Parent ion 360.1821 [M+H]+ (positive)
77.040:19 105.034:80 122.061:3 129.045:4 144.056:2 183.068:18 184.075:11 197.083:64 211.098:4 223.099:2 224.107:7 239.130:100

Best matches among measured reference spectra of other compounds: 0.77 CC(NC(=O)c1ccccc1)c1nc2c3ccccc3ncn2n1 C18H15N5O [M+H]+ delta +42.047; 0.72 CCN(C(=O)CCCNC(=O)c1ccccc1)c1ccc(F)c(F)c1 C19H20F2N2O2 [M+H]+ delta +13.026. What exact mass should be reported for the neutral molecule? 359.1746. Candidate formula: C21H21N5O. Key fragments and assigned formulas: 239.130 C14H15N4+; 197.083 C11H9N4+; 183.068 C10H7N4+; 105.034 C7H5O+; 77.040 C6H5+. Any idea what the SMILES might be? CC(C)CC(NC(=O)c1ccccc1)c1nc2c3ccccc3ncn2n1. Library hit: N-(3-methyl-1-{[1,2,4]triazolo[1,5-c]quinazolin-2-yl}butyl)benzamide. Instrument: Bruker timsTOF Pro 2. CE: 40 eV. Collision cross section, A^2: 191.3.
